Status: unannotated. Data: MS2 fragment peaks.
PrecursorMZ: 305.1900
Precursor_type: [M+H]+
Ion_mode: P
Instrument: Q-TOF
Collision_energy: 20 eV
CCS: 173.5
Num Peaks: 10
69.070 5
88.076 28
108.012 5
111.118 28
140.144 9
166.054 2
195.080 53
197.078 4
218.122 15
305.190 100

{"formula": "C14H28N2O3S", "name": "2,3-dimethyl-N-[2-(morpholine-4-sulfonyl)ethyl]cyclohexan-1-amine", "smiles": "CC1CCCC(NCCS(=O)(=O)N2CCOCC2)C1C"}
